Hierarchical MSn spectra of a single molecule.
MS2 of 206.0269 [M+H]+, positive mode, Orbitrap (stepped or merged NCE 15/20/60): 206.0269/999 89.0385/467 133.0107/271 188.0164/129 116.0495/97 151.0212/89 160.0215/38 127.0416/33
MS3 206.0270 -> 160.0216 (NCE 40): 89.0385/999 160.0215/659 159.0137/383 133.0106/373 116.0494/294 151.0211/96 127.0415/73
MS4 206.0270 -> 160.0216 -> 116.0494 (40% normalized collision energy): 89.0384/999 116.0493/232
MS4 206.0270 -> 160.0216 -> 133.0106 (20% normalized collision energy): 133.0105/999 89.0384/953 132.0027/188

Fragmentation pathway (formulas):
C10H8NO2S+ -(CH2O2)-> C9H6NS+ -(CS)-> C8H6N+
C10H8NO2S+ -(CH2O2)-> C9H6NS+ -(CHN)-> C8H5S+
{"formula": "C10H7NO2S", "smiles": "O=C(O)c1ncsc1-c1ccccc1"}
